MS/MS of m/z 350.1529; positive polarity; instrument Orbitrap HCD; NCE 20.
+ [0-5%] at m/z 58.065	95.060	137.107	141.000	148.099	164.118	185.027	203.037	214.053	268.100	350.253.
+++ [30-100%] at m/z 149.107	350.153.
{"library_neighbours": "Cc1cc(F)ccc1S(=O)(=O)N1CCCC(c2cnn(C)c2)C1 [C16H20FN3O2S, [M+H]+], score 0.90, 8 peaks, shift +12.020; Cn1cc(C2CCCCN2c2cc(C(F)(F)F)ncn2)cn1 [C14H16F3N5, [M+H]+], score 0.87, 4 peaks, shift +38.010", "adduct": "[M+H]+", "neutral_mass": "349.1460", "formula": "C17H23N3O3S", "smiles": "CCOc1ccccc1S(=O)(=O)N1CCCC(c2cnn(C)c2)C1"}
